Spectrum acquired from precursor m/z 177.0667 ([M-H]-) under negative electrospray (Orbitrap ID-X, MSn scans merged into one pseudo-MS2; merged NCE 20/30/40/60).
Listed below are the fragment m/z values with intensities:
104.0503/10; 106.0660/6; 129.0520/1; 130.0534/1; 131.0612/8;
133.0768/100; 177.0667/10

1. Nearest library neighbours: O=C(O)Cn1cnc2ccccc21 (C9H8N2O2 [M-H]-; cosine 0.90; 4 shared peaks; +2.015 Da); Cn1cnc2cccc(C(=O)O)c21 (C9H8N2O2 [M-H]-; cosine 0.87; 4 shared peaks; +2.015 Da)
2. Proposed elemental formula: C9H10N2O2
3. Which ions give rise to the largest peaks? 133.0768 C8H9N2-, 131.0612 C8H7N2-, 104.0503 C7H6N-
4. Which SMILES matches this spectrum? Nc1ncc2c(c1C(=O)O)CCC2
